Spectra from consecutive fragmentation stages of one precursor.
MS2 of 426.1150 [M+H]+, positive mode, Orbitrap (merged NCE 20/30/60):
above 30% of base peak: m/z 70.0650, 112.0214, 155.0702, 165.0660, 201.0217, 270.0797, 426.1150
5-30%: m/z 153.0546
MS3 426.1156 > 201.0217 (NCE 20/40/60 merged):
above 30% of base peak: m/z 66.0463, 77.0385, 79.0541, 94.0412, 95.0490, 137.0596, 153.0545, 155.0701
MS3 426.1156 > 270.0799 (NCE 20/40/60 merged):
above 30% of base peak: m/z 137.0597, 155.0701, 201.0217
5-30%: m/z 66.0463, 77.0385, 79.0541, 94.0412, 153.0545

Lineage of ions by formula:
C18H24N3O5S2+ -(C10H15N3OS)-> C8H9O4S+
C18H24N3O5S2+ -(C6H8N2OS)-> C12H16NO4S+
Question: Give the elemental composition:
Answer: C18H23N3O5S2
Question: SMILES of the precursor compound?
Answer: COc1ccc(S(=O)(=O)N2CCCC2C(=O)NCc2csc(C)n2)cc1OC
Question: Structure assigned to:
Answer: 1-[(3,4-DIMETHOXYPHENYL)SULFONYL]-N-[(2-METHYL-1,3-THIAZOL-4-YL)METHYL]PROLINAMIDE
